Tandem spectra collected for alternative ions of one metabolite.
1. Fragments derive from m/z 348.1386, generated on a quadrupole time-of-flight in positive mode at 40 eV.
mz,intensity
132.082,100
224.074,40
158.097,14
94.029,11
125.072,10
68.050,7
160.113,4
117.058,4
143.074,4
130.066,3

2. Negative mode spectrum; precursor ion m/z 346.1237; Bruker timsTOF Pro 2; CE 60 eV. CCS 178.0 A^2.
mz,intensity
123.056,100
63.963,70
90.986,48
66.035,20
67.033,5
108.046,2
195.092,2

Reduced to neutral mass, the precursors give 347.1313 from 348.1386 as [M+H]+; 347.1310 from 346.1237 as [M-H]-.
FORMULA	C17H21N3O3S
FRAGMENTS	from the [M+H]+ precursor, 224.074 C11H14NO2S+, 158.097 C11H12N+, 132.082 C9H10N+, 125.072 C6H9N2O+, 94.029 C5H4NO+
SMILES	CC(c1cccc(N2CCCS2(=O)=O)c1)N(C)C(=O)c1ccc[nH]1
